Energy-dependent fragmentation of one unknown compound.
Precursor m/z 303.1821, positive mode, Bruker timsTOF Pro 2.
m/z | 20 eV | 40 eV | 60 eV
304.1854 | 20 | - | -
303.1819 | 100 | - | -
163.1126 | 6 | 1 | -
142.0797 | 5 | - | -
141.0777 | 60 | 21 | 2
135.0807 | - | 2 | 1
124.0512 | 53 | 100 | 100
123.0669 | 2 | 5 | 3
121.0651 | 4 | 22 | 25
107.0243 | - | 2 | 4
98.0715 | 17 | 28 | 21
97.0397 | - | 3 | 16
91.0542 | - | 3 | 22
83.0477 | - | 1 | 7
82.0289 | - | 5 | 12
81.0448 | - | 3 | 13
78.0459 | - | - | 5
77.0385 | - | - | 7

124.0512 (C5H6N3O+) becomes the base peak at high energy, while 303.1819 (C16H23N4O2+) holds that role at low energy.
Which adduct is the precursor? [M+H]+
Annotate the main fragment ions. 141.0777 C5H9N4O+; 124.0512 C5H6N3O+; 121.0651 C8H9O+; 98.0715 C4H8N3+; 91.0542 C7H7+; 82.0289 C4H4NO+; 81.0448 C4H5N2+
Chemical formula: C16H22N4O2
Proposed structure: COc1cccc(CC(C)(C)NC(=O)c2cnn(C)c2N)c1
